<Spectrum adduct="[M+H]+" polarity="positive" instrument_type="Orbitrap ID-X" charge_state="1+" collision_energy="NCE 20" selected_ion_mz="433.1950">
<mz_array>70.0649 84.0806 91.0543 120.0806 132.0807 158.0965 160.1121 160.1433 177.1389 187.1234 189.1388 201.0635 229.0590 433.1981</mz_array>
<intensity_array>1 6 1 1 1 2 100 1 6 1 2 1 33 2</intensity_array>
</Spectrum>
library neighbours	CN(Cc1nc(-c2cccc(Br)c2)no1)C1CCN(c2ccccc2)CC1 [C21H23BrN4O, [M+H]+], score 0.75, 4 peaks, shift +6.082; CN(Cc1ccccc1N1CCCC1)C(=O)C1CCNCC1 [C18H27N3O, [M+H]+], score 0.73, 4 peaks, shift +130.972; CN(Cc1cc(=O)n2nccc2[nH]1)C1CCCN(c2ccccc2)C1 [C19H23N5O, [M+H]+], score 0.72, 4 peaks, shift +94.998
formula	C21H23F3N6O
diagnostic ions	84.0806 = tetrahydropyridinium (piperidine type)
smiles	c1(OC)ccc(-n2nnnc2C(F)(F)F)cc1CNC1CCCNC1c1ccccc1
name	Vofopitant
